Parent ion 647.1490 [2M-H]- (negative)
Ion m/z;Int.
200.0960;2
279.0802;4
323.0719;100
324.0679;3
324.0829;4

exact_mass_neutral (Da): 324.0780
What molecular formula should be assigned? C14H16N2O5S
Instrument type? Bruker timsTOF Pro 2
CE: 40 eV
Collision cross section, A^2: 234.6
